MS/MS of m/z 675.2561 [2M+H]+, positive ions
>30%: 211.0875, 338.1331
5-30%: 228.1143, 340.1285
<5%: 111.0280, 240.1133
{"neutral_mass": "337.1249", "formula": "C19H19N3OS", "groups": "amide; benzene ring; thiophene; pyrazole", "smiles": "O=C(NCCc1cccs1)c1cc(C2CC2)nn1-c1ccccc1", "name": "3-cyclopropyl-1-phenyl-N-[2-(thiophen-2-yl)ethyl]-1H-pyrazole-5-carboxamide", "instrument": "Bruker timsTOF Pro 2", "collision_energy": "20/40/60 eV combined", "ccs": "263.7"}
